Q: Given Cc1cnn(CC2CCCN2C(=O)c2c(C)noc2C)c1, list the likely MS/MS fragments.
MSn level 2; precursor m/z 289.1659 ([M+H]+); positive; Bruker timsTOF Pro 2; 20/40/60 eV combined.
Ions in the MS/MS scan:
INTENSE: 207.114,82.029. MODERATE: 289.166,165.103,124.040,84.081. FAINT: 80.050.
